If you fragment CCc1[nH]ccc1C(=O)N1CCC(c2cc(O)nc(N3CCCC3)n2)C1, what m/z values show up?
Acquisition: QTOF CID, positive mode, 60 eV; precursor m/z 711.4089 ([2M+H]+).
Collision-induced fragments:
122.0599 | 8 C7H8NO+; 235.1560 | 100 C12H19N4O+; 236.1518 | 8
